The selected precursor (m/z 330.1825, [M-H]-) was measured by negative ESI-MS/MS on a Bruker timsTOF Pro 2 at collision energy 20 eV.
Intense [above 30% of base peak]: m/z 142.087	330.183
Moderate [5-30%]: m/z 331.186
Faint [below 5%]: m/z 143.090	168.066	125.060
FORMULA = C18H25N3O3
SMILES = O=C(NC1CCC(C(=O)O)CC1)NC(c1ccccn1)C1CCC1
